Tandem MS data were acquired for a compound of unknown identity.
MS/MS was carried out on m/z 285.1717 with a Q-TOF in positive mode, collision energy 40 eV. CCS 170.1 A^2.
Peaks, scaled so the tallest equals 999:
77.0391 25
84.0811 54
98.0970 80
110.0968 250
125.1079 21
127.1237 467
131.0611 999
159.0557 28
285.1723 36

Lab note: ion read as [M+H]+, so M = 285.1717 - 1.0073 = 284.1644 Da.
Taking C16H20N4O from the 16 candidates at 10 ppm (+2.5 ppm error, RDBE 9).
Product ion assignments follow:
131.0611 C8H7N2+, loss of C8H14N2O
127.1237 C7H15N2+, loss of C9H6N2O
110.0968 C7H12N+, loss of C9H9N3O
98.0970 C6H12N+, loss of C10H9N3O
84.0811 C5H10N+, loss of C11H11N3O; tetrahydropyridinium (piperidine type)
With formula C16H20N4O, the structure that explains the spectrum is O=C(Cc1ccc2cn[nH]c2c1)N1CCCC2CNCC21.
